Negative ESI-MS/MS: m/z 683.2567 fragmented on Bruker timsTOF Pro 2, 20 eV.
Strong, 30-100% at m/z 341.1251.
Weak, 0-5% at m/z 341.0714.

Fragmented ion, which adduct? [2M-H]-
Molecular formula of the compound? C17H18N4O4
What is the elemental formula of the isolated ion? C34H35N8O8-
Which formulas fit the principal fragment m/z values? 341.1251 C17H17N4O4-
